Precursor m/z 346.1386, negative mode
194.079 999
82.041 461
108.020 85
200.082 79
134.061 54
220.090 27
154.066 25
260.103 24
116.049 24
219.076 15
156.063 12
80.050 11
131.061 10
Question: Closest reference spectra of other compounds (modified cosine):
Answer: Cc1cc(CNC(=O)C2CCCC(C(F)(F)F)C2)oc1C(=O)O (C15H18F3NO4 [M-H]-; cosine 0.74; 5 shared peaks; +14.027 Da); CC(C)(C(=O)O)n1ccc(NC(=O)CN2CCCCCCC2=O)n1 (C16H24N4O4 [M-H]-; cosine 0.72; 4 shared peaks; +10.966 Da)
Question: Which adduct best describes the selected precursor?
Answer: [M-H]-
Question: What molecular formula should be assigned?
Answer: C15H20F3N3O3
Question: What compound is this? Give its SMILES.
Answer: CC(C)(C(=O)O)n1ccc(NC(=O)C2CCCC(C(F)(F)F)C2)n1
Question: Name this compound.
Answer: 2-methyl-2-{3-[3-(trifluoromethyl)cyclohexaneamido]-1H-pyrazol-1-yl}propanoic acid
Question: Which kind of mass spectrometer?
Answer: Bruker timsTOF Pro 2
Question: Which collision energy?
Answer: 60 eV
Question: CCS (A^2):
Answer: 177.2
